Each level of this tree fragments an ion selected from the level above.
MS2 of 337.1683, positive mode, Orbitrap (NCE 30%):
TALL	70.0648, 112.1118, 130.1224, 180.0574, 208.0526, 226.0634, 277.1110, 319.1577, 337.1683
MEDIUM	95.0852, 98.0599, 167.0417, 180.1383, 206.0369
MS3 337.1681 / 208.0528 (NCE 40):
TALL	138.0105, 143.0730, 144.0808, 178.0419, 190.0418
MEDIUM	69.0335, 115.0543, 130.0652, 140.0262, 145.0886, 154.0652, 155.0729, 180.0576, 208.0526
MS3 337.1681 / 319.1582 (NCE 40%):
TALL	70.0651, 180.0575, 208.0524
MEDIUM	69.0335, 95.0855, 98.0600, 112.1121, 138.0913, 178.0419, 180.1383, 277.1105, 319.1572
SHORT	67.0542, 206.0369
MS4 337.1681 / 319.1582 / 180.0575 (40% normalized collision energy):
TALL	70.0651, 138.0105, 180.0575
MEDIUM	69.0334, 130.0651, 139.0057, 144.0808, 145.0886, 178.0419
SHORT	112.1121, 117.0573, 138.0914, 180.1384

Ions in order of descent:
C18H26ClN2O2+, minus C7H15NO gives C11H11ClNO+
C18H26ClN2O2+, minus H2O gives C18H24ClN2O+, minus C8H13NO gives C10H11ClN+
Fragmented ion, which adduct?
[M+H]+
Anyone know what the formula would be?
C18H25ClN2O2
Connectivity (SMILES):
CC(O)CC1CCCN1C(=O)C1CCN(c2ccccc2Cl)C1
